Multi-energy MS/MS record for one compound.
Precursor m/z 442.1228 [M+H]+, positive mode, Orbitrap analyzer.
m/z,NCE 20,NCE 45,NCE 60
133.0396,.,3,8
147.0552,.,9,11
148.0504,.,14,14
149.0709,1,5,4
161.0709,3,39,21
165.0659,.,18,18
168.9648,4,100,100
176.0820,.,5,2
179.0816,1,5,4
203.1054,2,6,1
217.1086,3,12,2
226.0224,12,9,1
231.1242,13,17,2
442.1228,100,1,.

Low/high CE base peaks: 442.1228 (C21H25BrN5O+) / 168.9648 (C7H6Br+).
Q: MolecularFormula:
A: C21H24BrN5O
Q: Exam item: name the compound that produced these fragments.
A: 1-[(4-BROMOPHENYL)METHYL]-4-[3-(3-ETHYL-1,2,4-OXADIAZOL-5-YL)PYRIDIN-2-YL]-1,4-DIAZEPANE
Q: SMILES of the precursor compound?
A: c1(CC)noc(-c2cccnc2N2CCCN(Cc3ccc(Br)cc3)CC2)n1
